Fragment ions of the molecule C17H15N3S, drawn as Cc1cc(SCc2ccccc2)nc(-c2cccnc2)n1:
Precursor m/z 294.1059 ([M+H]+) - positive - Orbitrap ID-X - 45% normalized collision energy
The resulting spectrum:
strong (>30%): 203.051 [C10H9N3S+]
medium (5-30%): 202.043 [C10H8N3S+] 159.079
weak (<5%): 294.106 [C17H16N3S+] 91.054 [C7H7+]
